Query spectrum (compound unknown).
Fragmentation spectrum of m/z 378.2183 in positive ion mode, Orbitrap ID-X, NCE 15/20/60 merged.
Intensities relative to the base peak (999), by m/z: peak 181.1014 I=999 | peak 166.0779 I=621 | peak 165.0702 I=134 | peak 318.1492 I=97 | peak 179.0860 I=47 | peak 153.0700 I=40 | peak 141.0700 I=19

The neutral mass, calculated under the [M+H]+ assumption, is 378.2183 - 1.0073 = 377.2110 Da.
formula_candidates=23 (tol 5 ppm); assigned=C23H27N3O2; error=+1.8 ppm; rdbe=12
Product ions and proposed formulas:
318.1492 C21H20NO2+, loss of C2H8N2
181.1014 C14H13+, loss of C9H15N3O2
179.0860 C14H11+, loss of C9H17N3O2
166.0779 C13H10+, loss of C10H18N3O2
165.0702 C13H9+, loss of C10H19N3O2
Annotation: COc1nc(OCc2cccc(-c3ccccc3)c2C)ccc1CNCCN, C23H27N3O2
